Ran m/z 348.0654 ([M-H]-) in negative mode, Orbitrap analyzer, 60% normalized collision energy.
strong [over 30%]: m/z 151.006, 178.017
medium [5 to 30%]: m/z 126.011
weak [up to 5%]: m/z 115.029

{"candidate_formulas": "C18H12ClN5O (-1.0 ppm), C15H15N3O5S (-1.6 ppm), C13H12ClF4N5 (+2.7 ppm), C14H13FN5O3P (-3.8 ppm); 50 CHNOPSFCl formulas within 5 ppm", "formula": "C18H12ClN5O", "smiles": "n1cccc2c(NC(=O)c3ncn(-c4ccc(Cl)cc4)n3)cccc12"}
